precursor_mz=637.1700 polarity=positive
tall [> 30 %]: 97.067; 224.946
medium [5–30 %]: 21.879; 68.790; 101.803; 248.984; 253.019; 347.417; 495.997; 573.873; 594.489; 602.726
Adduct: [2M+H]+
Formula: C13H19ClN2O3S
Fragments: 97.067 C6H9O+
Rdbe: 5
Name: N-[4-(aminomethyl)oxan-4-yl]-2-chloro-5-methylbenzene-1-sulfonamide
Smiles: Cc1ccc(Cl)c(S(=O)(=O)NC2(CN)CCOCC2)c1
Instrument: Bruker timsTOF Pro 2
Collision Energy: 60 eV
Ccs: 230.7
